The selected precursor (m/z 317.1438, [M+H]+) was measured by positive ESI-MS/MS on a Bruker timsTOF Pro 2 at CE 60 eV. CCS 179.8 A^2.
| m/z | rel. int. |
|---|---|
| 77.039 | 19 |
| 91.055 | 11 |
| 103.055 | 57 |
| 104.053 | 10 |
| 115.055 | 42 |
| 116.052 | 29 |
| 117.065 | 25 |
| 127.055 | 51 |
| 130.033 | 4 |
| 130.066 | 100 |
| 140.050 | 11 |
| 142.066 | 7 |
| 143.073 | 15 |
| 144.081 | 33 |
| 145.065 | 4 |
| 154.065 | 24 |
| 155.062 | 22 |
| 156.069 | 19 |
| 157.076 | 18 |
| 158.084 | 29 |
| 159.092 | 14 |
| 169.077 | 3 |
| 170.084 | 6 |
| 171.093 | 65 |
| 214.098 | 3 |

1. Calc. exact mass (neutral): 316.1358
2. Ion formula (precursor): C16H21N4OS+
3. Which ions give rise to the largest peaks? 171.093 C11H11N2+, 158.084 C10H10N2+, 154.065 C11H8N+
4. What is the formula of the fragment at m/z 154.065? C11H8N+
5. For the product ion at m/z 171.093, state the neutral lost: C5H10N2OS
6. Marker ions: 77.039 = phenyl
7. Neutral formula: C16H20N4OS
8. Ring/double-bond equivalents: 9
9. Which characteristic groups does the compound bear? urea, thioether, benzene ring, pyrazole
10. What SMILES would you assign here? S1CCN(C(=O)NCc2cn(C)nc2-c2ccccc2)CC1
